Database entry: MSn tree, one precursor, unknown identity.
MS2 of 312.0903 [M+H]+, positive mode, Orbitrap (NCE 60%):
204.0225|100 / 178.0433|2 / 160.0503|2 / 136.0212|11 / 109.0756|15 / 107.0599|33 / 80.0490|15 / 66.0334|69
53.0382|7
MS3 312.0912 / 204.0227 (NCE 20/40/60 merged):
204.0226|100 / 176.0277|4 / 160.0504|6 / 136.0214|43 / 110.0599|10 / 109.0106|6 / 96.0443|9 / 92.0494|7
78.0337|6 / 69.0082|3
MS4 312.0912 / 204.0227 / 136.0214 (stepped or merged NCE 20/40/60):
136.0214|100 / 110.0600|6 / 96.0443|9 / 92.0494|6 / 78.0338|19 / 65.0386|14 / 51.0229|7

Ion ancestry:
C15H14N5OS+, minus C6H8N2 gives C9H6N3OS+
{"formula": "C15H13N5OS", "smiles": "Cc1ncnc(C(=O)Nc2nc(-c3ccccn3)cs2)c1C"}
